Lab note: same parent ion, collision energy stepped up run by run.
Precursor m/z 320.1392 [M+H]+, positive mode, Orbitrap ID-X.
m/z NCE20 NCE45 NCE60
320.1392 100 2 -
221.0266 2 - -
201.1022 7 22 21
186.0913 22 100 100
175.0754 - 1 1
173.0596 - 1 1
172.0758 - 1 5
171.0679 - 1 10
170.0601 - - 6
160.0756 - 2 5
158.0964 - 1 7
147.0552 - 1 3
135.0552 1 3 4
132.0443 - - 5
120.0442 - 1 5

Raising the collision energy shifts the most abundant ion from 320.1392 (C19H18N3O2+) to 186.0913 (C12H12NO+).
fragments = 201.1022 C12H13N2O+, 186.0913 C12H12NO+, 171.0679 C11H9NO+
formula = C19H17N3O2
smiles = c1ccc2oc(C3CCCN(c4nc5ccccc5o4)C3)nc2c1
